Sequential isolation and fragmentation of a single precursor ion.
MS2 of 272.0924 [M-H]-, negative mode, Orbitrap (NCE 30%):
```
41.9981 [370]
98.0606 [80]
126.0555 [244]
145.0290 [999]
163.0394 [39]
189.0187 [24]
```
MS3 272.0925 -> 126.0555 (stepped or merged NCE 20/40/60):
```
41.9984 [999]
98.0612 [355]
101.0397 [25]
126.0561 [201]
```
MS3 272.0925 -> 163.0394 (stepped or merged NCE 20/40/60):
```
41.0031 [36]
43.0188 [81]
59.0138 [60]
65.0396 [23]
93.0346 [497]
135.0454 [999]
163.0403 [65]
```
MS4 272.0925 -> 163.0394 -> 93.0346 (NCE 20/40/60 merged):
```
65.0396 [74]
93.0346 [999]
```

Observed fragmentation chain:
C15H14NO4- -(C9H6O2)-> C6H8NO2-
- Formula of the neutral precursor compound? C15H15NO4
- Predicted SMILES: O=C(NCC1(O)CCC1)c1cc(=O)c2ccccc2o1
